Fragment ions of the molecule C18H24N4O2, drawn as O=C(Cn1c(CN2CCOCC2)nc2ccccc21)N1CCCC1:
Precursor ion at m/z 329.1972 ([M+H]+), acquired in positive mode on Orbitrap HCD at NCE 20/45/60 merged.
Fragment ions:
peak_mz	Abund	Annotation
56.0492	3	C3H6N+
70.0647	5	C4H8N+
84.0803	16	C5H10N+
100.0752	62	C5H10NO+
145.0756	70	C9H9N2+
150.1021	5
204.1496	6	C12H18N3+
230.1285	2	C13H16N3O+
242.1285	19	C14H16N3O+
329.1968	100	C18H25N4O2+
